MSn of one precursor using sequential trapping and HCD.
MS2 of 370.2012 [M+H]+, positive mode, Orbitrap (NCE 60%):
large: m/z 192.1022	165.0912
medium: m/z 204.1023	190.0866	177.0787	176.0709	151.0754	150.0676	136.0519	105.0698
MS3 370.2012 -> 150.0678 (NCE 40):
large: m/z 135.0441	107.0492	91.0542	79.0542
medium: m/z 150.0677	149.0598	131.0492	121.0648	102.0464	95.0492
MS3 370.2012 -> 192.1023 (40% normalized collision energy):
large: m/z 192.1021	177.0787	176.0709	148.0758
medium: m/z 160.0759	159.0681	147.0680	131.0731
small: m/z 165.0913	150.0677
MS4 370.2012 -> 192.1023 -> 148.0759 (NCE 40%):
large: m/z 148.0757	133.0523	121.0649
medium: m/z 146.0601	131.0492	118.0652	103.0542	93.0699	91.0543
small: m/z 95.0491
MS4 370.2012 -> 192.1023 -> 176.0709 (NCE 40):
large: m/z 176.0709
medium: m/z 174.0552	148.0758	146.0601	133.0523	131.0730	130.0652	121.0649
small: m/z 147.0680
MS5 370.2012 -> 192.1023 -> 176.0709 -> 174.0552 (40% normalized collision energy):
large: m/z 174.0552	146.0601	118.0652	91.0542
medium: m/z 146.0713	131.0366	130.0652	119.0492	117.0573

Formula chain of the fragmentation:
C22H28NO4+ -(C13H18NO2)-> C9H10O2+
C22H28NO4+ -(C11H14O2)-> C11H14NO2+ -(C2H4O)-> C9H10NO+
C22H28NO4+ -(C11H14O2)-> C11H14NO2+ -(CH4)-> C10H10NO2+ -(H2)-> C10H8NO2+
Neutral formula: C22H27NO4. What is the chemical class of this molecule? Alkaloids and derivatives / Protoberberine alkaloids and derivatives. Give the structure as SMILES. COc1cc2c(cc1OC)C1C(C)c3ccc(OC)c(OC)c3CN1CC2. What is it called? Corydaline. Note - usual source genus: Corydalis.
